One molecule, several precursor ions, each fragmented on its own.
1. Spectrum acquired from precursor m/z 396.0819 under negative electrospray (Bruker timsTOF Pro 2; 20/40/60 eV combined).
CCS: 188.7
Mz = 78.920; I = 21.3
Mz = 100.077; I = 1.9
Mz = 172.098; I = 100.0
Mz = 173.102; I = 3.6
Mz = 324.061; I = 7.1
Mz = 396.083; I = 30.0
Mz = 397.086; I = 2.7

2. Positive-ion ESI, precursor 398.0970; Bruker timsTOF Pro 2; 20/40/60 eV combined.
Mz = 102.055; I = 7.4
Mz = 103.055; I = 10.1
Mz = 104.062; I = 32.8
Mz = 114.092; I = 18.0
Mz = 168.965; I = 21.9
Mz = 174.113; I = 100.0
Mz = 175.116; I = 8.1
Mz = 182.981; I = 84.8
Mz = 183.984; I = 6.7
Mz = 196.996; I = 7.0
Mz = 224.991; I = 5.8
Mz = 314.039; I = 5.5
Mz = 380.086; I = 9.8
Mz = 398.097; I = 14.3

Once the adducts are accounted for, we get 397.0892 from 396.0819 as [M-H]-; 397.0897 from 398.0970 as [M+H]+.
formula: C18H24BrNO4
fragments: from the [M-H]- precursor, 324.061 C15H19BrNO2-; 172.098 C8H14NO3-; 78.920 Br-
smiles: CC(CC(=O)N(CCC(=O)O)C1CCOCC1)c1ccccc1Br
